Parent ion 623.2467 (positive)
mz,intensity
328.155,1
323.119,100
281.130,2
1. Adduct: [2M+Na]+
2. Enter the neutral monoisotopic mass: 300.1285
3. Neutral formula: C14H18F2N2O3
4. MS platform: Bruker timsTOF Pro 2
5. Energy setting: stepped 20/40/60 eV
6. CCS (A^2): 238.2
